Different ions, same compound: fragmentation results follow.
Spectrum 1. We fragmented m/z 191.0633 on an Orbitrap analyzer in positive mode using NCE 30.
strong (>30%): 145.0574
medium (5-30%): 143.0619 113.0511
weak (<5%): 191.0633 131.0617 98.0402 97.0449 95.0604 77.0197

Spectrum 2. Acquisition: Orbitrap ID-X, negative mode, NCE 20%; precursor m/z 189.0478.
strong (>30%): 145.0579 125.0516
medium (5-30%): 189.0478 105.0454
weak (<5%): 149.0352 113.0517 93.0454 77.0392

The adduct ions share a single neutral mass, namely 190.0560 from 191.0633 as [M+H]+, 190.0551 from 189.0478 as [M-H]-.
- Formula: C7H8F2N2O2
- Peak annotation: from the [M+H]+ precursor, 145.0574 C6H7F2N2+, 143.0619 C6H8FN2O+, 113.0511 C5H6FN2+
- Compound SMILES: Cc1cc(C(F)F)n(CC(=O)O)n1
